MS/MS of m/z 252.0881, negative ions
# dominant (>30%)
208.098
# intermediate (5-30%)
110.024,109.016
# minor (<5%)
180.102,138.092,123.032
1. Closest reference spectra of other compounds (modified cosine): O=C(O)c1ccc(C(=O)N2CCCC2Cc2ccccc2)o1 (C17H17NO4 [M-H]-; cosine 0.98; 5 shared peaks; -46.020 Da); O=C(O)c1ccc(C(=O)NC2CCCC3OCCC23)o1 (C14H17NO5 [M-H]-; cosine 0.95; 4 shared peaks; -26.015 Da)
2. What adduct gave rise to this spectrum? [M-H]-
3. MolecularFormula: C12H15NO5
4. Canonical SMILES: C1CCOCC1CNC(=O)c1ccc(C(=O)O)o1
5. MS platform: Bruker timsTOF Pro 2
6. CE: stepped 20/40/60 eV
7. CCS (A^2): 168.2
